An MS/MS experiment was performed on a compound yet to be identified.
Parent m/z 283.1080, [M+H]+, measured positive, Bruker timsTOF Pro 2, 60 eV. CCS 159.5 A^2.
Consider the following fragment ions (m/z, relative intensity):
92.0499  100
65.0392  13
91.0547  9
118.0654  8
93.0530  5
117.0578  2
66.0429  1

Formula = C16H14N2O3
Smiles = n1c(C)cccc1C(=O)N1CC(C(=O)O)c2ccccc21
Name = 1-(6-methylpyridine-2-carbonyl)-2,3-dihydro-1H-indole-3-carboxylic acid
